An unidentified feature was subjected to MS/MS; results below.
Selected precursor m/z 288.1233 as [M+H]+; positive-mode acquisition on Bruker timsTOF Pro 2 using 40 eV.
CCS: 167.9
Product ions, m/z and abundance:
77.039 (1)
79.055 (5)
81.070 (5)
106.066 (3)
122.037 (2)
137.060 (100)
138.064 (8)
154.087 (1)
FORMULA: C16H17NO4
SMILES: CCc1oc(C(=O)NC(C(=O)O)c2ccccc2)cc1C
